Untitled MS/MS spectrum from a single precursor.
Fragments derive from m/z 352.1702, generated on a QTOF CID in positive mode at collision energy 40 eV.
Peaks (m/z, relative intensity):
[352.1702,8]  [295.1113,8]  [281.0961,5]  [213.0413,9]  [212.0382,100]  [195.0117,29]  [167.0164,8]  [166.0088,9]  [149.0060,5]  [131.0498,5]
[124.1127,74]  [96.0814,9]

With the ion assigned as [M+H]+, the free molecule has mass 352.1702 - 1.0073 = 351.1629.
Candidates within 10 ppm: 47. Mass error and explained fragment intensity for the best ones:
C10H25N9OS2 +1.6 ppm, 92%
C15H19F2N7O +2.9 ppm, 91%
C17H25N3O3S +3.6 ppm, 97%
C12H26ClN7OS +6.0 ppm, 93%
C14H23F2N3O5 +6.7 ppm, 91%
Consensus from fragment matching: C17H25N3O3S (+3.6 ppm error, RDBE 7).
Formulas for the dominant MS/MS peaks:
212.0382 C9H10NO3S+, loss of C8H16N2
195.0117 C9H7O3S+, loss of C8H19N3
167.0164 C8H7O2S+, loss of C9H19N3O
124.1127 C8H14N+, loss of C9H12N2O3S
96.0814 C6H10N+, loss of C11H16N2O3S
Portions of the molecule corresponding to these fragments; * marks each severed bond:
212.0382 *C(=O)c1cc(C)c(C)c(S(N)(=O)=O)c1
195.0117 *C(=O)c1cc(C)c(C)c(S(*)(=O)=O)c1
167.0164 *c1cc(C)c(C)c(S(*)(=O)=O)c1
124.1127 *C1CCN(C2CC2)CC1
These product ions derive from NS(=O)(=O)c1cc(C(=O)NC2CCN(C3CC3)CC2)cc(C)c1C, molecular formula C17H25N3O3S.
